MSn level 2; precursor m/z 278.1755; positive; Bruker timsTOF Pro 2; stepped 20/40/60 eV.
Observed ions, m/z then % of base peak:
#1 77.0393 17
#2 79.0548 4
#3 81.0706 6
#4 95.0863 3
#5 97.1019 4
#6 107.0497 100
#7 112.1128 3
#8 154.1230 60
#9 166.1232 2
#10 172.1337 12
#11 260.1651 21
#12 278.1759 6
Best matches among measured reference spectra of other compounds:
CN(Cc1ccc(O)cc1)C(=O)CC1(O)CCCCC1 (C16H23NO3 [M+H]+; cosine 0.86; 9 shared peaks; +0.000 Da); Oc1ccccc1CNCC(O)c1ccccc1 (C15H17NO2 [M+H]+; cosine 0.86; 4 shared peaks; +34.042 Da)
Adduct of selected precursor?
[M+H]+
Anyone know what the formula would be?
C16H23NO3
Fragment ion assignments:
260.1651 C16H22NO2+, 172.1337 C9H18NO2+, 154.1230 C9H16NO+, 107.0497 C7H7O+, 97.1019 C7H13+, 81.0706 C6H9+, 79.0548 C6H7+, 77.0393 C6H5+
Translate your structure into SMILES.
CN(Cc1ccc(O)cc1)C(=O)CC1CCCCC1O
